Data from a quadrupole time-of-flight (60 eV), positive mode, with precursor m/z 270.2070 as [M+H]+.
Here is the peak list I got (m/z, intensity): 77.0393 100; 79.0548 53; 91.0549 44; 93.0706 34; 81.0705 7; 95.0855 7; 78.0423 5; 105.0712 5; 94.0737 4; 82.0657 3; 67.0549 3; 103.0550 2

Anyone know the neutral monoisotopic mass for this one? 269.1991
The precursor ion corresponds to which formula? C15H28NO3+
Peak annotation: 93.0706 C7H9+, 91.0549 C7H7+, 81.0705 C6H9+, 79.0548 C6H7+, 77.0393 C6H5+
Fragment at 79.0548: C6H7+
Interpret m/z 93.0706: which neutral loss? C8H19NO3
Molecular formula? C15H27NO3
Index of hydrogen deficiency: 3
Identify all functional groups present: carboxylic acid; tertiary amine
Which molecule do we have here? 3-({3-ethoxyspiro[3.5]nonan-1-yl}(methyl)amino)propanoic acid
Annotated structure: C1CCCC2(C1)C(OCC)CC2N(C)CCC(=O)O
